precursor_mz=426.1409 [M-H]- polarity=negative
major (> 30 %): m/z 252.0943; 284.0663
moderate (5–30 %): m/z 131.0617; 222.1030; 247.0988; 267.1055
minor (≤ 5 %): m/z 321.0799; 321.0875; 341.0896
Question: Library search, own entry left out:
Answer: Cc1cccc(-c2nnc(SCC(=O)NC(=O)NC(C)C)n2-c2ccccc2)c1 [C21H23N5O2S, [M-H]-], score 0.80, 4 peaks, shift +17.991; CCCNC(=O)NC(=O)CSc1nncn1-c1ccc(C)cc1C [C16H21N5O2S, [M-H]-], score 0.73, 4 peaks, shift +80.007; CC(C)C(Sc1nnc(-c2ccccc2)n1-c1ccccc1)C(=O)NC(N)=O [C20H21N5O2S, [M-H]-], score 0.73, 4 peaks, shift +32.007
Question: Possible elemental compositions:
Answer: C29H18FN3 (-0.7 ppm), C21H22FN5O2S (+0.8 ppm), C15H27FN3O8P (-8.9 ppm), C17H28Cl2FN3O4 (+9.6 ppm); 178 CHNOPSFCl formulas within 10 ppm
Question: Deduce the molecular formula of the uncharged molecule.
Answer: C21H22FN5O2S
Question: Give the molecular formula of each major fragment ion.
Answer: 284.0663 C15H11FN3S-, 252.0943 C15H11FN3-
Question: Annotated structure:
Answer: Cc1ccc(-n2c(SCC(=O)NC(=O)NC(C)C)nnc2-c2ccccc2F)cc1
Question: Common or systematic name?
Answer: 1-(2-{[5-(2-fluorophenyl)-4-(4-methylphenyl)-4H-1,2,4-triazol-3-yl]sulfanyl}acetyl)-3-(propan-2-yl)urea
Question: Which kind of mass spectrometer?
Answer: Bruker timsTOF Pro 2
Question: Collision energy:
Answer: 40 eV
Question: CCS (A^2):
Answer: 201.6
